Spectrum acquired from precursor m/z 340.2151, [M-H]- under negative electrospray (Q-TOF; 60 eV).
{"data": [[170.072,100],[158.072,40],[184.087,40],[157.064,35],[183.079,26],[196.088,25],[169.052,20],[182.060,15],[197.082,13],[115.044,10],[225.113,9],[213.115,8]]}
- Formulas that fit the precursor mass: C19H27N5O (+2.4 ppm), C15H32FNO6 (+3.0 ppm), C18H32ClN3O (-3.0 ppm), C19H35NS2 (+3.8 ppm), C14H27F4N5 (+6.2 ppm); 17 CHNOPSFCl formulas within 10 ppm
- Anyone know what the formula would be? C19H27N5O
- Peak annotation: 213.115 C12H13N4-, 196.088 C12H10N3-, 184.087 C11H10N3-, 170.072 C10H8N3-, 169.052 C9H5N4-, 158.072 C9H8N3-
- Molecule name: N-(2-methylbutan-2-yl)-2-[2-(3-phenyl-1H-1,2,4-triazol-5-yl)pyrrolidin-1-yl]acetamide
- Putative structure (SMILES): CCC(C)(C)NC(=O)CN1CCCC1c1nc(-c2ccccc2)n[nH]1
